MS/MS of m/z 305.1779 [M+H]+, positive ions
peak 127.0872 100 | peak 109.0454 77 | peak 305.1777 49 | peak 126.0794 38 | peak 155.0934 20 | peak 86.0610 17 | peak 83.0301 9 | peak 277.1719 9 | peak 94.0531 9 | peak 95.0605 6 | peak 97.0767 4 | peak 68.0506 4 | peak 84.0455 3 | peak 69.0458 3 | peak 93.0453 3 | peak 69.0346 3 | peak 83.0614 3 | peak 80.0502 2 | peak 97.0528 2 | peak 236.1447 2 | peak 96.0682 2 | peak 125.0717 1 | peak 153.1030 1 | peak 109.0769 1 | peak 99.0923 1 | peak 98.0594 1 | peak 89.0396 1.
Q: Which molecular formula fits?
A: C16H21FN4O
Q: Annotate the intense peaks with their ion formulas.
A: 155.0934 C6H11N4O+, 109.0454 C7H6F+, 94.0531 C5H6N2+, 86.0610 C4H8NO+, 68.0506 C4H6N+
Q: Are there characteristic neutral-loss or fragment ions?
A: 109.0454 = fluorobenzyl
Q: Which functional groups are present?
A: secondary amine, benzene ring, aryl fluoride
Q: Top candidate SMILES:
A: N(C(C)CCc1ccccc1F)C1COCC1n1ccnn1
Q: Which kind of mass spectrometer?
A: Bruker timsTOF Pro 2
Q: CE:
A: stepped 20/40/60 eV
Q: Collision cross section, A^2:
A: 164.4
